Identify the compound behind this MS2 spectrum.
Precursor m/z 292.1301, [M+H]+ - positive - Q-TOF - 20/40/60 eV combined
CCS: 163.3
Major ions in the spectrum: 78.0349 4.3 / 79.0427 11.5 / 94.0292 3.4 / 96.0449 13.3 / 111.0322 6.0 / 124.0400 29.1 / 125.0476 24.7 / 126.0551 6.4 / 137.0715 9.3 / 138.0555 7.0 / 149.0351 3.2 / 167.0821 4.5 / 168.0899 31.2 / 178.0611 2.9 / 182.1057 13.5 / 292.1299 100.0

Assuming [M+H]+, subtracting the adduct gives 292.1301 - 1.0073 = 291.1228 Da for the neutral.
There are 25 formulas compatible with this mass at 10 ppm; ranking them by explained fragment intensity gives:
C8H18N7O3P +6.7 ppm, 98%
C14H17N3O4 +3.2 ppm, 97%
C11H18FN3O5 -0.8 ppm, 96%
Tied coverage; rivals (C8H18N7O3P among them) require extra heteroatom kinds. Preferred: C14H17N3O4, +3.2 ppm, RDBE 8.
Can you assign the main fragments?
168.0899 C8H12N2O2+, loss of C6H6NO2
138.0555 C7H8NO2+, loss of C7H10N2O2
137.0715 C7H9N2O+, loss of C7H9NO3
126.0551 C6H8NO2+, loss of C8H10N2O2
125.0476 C6H7NO2+, loss of C8H11N2O2
124.0400 C6H6NO2+, loss of C8H12N2O2
111.0322 C5H5NO2+, loss of C9H13N2O2
96.0449 C5H6NO+, loss of C9H12N2O3
79.0427 C5H5N+, loss of C9H13N2O4
Solution: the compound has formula C14H17N3O4 and SMILES COc1ncccc1OCc1nnc(C2CCCOC2)o1.
